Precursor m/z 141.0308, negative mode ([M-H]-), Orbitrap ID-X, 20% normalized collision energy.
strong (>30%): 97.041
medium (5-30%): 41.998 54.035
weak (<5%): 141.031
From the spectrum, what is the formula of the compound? C5H6N2O3. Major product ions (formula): 97.041 C4H5N2O-; 41.998 CNO-. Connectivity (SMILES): Cn1c(C(=O)O)c[nH]c1=O.
